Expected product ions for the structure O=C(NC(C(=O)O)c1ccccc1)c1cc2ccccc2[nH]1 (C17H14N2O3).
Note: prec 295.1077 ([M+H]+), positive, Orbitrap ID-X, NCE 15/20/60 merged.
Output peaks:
STRONG: 144.044 [C9H6NO+], 106.065 [C7H8N+]
MEDIUM: 116.049 [C8H6N+], 89.038 [C7H5+], 249.102 [C16H13N2O+], 79.054 [C6H7+], 134.060 [C8H8NO+]
WEAK: 295.108 [C17H15N2O3+], 92.049, 65.038, 131.036 [C8H5NO+], 206.096
